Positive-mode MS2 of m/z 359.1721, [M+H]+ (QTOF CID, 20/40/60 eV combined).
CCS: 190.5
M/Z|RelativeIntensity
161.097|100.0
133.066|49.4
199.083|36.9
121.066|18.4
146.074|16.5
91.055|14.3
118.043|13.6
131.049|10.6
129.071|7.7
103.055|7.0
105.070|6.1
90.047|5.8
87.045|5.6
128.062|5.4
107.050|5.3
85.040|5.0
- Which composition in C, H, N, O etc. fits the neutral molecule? C18H22N4O4
- What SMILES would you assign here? COc1cccc(C2(NC(=O)c3cn(C4COCC4O)nn3)CCC2)c1
